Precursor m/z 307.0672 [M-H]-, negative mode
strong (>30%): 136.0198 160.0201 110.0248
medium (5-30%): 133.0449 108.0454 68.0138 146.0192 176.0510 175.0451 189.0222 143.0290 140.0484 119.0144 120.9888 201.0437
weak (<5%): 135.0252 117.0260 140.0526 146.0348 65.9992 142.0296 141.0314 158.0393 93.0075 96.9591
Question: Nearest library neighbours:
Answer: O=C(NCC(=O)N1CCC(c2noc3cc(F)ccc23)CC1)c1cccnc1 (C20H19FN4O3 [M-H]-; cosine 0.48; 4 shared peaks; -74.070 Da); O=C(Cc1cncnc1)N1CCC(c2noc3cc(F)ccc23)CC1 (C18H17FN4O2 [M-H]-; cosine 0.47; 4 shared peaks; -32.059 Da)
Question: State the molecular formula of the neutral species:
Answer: C15H14ClFN2O2
Question: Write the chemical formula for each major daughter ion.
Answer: 119.0144 C7H3O2-; 68.0138 C3H2NO-
Question: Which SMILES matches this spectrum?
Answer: CC(NC(=O)c1conc1C1CC1)c1ccc(F)cc1Cl
Question: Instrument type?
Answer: Bruker timsTOF Pro 2
Question: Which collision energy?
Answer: 60 eV
Question: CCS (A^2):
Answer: 170.0
